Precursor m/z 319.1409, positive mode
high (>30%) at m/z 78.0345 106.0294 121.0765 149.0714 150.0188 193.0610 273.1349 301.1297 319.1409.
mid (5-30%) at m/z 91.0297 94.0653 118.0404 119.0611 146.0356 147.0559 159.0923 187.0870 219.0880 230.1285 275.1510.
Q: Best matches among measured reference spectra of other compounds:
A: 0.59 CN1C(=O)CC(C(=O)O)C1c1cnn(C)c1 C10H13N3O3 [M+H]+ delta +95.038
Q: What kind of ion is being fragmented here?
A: [M+H]+
Q: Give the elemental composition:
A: C15H18N4O4
Q: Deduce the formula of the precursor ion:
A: C15H19N4O4+
Q: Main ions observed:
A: 273.1349 C14H17N4O2+, 193.0610 C9H9N2O3+, 149.0714 C8H9N2O+, 106.0294 C6H4NO+, 78.0345 C5H4N+
Q: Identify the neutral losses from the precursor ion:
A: CH2O2 (formic acid (or H2O + CO)) to 273.1349
Q: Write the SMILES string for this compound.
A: CC(NC(=O)c1ccnc(C(=O)O)c1)c1nc(C(C)(C)C)no1
Q: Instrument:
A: Bruker timsTOF Pro 2
Q: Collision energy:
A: 20/40/60 eV combined
Q: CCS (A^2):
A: 187.1
